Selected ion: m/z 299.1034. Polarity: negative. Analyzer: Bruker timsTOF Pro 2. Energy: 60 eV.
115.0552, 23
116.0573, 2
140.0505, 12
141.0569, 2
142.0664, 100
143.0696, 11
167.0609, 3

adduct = [M-H]-
formula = C16H16N2O4
smiles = O=C(O)C1COCCN1C(=O)c1ccc(-c2ccccc2)[nH]1
